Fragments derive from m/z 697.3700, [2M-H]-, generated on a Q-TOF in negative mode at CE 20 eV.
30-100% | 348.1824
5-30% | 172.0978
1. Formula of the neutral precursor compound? C19H27NO5
2. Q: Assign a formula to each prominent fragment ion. 348.1824 C19H26NO5-; 172.0978 C8H14NO3-
3. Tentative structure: O(c1ccccc1CC(=O)N(CCC(=O)O)C1CCOCC1)C(C)C
